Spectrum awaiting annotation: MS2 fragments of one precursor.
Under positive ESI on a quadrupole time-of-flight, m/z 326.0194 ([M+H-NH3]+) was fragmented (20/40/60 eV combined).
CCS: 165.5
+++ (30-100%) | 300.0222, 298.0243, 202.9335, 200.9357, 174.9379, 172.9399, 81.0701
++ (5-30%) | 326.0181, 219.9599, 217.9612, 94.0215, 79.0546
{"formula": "C14H16BrFN2O2", "name": "3-bromo-N-[(1-carbamoylcyclopentyl)methyl]-5-fluorobenzamide", "smiles": "NC(=O)C1(CNC(=O)c2cc(F)cc(Br)c2)CCCC1"}
